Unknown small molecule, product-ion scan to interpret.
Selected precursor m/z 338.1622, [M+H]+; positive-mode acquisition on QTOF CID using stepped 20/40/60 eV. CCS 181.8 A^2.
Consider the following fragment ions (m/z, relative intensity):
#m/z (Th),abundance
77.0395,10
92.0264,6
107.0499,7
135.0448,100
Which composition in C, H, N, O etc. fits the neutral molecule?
C18H19N5O2
Annotated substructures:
amide, methoxy, benzene ring
What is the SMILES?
COc1ccc(C(=O)Nc2ccccc2-c2nnnn2C(C)C)cc1
Annotated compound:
4-methoxy-N-{2-[1-(propan-2-yl)-1H-1,2,3,4-tetrazol-5-yl]phenyl}benzamide
